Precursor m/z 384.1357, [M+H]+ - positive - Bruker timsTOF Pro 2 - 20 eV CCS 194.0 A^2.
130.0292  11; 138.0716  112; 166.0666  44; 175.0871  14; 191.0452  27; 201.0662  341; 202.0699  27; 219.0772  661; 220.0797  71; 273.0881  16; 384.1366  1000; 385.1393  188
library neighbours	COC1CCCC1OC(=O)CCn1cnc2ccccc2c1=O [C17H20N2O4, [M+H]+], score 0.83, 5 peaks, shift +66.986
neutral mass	383.1281
candidate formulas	C20H18FN3O4 (+0.8 ppm), C14H19FN7O3P (+3.4 ppm), C15H27ClFN3OS2 (+4.2 ppm), C12H17N9O6 (-4.6 ppm); 120 CHNOPSFCl formulas within 10 ppm
formula	C20H18FN3O4
precursor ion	C20H19FN3O4+
smiles	c1ccc2c(=O)n(CC)nc(C(=O)OC(C)C(=O)Nc3ccccc3F)c2c1
